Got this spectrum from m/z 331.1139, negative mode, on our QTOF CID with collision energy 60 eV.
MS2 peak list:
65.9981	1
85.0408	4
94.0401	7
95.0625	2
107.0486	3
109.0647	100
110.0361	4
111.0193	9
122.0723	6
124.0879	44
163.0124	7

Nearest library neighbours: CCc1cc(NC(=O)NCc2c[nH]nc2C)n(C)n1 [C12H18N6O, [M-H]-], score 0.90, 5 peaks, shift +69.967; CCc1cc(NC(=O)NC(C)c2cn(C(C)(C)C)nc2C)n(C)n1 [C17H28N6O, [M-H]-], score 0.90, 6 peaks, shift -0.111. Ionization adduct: [M-H]-. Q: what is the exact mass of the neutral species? 332.1209. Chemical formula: C12H15F3N6O2. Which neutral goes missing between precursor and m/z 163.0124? C7H12N4O. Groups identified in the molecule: urea, pyrazole, trifluoromethyl. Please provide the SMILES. CCc1cc(NC(=O)NC(C)c2nc(C(F)(F)F)no2)n(C)n1.
